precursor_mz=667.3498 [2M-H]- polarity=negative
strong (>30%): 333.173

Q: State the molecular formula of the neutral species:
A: C20H22N4O
Q: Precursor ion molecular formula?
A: C40H43N8O2-
Q: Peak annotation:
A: 333.173 C20H21N4O-
Q: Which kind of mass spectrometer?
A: Bruker timsTOF Pro 2
Q: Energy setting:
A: stepped 20/40/60 eV
Q: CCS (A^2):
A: 261.4
